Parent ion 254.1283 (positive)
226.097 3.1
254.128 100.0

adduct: [M+H]+
candidate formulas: C15H15N3O (-1.9 ppm), C7H17ClFN7 (-3.1 ppm), C10H15F4N3 (+3.2 ppm), C8H12FN9 (+4.2 ppm); 5 CHNOPSFCl formulas within 5 ppm
formula: C15H15N3O
precursor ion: C15H16N3O+
class: Benzoquinolines
groups: aniline nitrogen, benzene ring, pyridine
smiles: CCOc1ccc2nc3cc(N)ccc3c(N)c2c1
name: Ethacridine
instrument: Orbitrap ID-X
collision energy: NCE 20
